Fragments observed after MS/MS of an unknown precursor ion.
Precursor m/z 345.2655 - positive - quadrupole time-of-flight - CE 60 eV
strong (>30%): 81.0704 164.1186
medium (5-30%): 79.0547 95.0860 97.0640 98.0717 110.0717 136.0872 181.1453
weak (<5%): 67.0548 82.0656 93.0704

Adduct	[M+H]+
Precursor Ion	C20H33N4O+
Formula	C20H32N4O
Rdbe	7
Smiles	C1CC(Cc2nncn2C)CCN1C(=O)C1CCC2CCCCC2C1
